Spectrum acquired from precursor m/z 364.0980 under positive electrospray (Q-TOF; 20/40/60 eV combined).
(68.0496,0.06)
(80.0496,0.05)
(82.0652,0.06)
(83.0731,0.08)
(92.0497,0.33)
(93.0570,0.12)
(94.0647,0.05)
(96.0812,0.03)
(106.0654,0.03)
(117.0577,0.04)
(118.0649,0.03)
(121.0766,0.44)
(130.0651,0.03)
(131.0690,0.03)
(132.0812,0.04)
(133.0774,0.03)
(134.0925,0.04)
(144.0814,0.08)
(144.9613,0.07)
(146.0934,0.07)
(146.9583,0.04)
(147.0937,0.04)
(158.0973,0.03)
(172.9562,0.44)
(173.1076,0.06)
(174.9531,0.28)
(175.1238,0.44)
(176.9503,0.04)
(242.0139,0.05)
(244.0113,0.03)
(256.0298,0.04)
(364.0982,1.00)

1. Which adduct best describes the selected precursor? [M+H]+
2. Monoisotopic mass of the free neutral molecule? 363.0905
3. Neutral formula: C18H19Cl2N3O
4. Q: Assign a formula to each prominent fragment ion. 175.1238 C11H15N2+; 172.9562 C7H3Cl2O+; 144.9613 C6H3Cl2+; 144.0814 C10H10N+; 121.0766 C7H9N2+; 93.0570 C6H7N+; 92.0497 C6H6N+; 83.0731 C5H9N+
5. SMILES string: O=C(NC1CCN(Cc2ccccn2)CC1)c1ccc(Cl)cc1Cl
